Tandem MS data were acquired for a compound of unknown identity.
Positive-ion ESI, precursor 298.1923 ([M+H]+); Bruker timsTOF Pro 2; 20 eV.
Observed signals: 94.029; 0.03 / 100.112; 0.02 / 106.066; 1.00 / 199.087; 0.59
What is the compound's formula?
C18H23N3O
Report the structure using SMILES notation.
c1cc(C(=O)Nc2ccc(CN3CCCCC3C)cc2)c[nH]1
Which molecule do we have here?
N-{4-[(2-methylpiperidin-1-yl)methyl]phenyl}-1H-pyrrole-3-carboxamide
